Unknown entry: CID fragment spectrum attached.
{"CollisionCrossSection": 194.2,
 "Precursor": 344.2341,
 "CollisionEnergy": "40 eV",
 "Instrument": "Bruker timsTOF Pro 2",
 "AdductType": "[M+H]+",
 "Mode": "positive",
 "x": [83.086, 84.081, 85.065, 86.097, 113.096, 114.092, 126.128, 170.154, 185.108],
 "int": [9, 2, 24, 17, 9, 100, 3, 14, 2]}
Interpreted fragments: 170.154 C10H20NO+, 114.092 C6H12NO+, 113.096 C7H13O+, 86.097 C5H12N+, 85.065 C5H9O+
What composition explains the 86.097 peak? C5H12N+
Precursor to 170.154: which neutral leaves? C10H10N2O
Which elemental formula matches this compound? C20H29N3O2
Which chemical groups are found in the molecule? tertiary amine, benzene ring
Structure, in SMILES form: CCc1ccc(-c2noc(CN(CC)C3CCOC(C)(C)C3)n2)cc1
Name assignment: N-ethyl-N-{[3-(4-ethylphenyl)-1,2,4-oxadiazol-5-yl]methyl}-2,2-dimethyloxan-4-amine
